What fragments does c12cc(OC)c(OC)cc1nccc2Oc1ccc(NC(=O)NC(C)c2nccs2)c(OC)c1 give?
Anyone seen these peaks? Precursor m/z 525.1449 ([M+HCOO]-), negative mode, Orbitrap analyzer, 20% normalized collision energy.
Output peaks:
- ≤ 5 %: 83.9913 369.1076
- 5–30 %: 153.0127 310.0952
- > 30 %: 325.1181 479.1377
